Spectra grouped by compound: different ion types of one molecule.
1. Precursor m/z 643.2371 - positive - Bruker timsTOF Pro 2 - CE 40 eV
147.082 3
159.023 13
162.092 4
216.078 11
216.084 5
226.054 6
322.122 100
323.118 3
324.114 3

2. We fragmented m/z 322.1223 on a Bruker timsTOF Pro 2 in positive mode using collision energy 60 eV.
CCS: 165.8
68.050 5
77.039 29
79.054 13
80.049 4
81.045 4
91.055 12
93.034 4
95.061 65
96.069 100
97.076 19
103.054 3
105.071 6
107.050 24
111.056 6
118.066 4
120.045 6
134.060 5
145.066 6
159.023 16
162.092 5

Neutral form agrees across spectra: 321.1149 from 643.2371 as [2M+H]+; 321.1150 from 322.1223 as [M+H]+.
1. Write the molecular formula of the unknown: C15H19N3O3S
2. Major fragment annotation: from the [M+H]+ precursor, 107.050 C7H7O+; 97.076 C5H9N2+; 96.069 C5H8N2+; 95.061 C5H7N2+; 77.039 C6H5+
3. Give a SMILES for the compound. C1C(C)Oc2ccccc2CN1S(=O)(=O)c1cnn(C)c1C
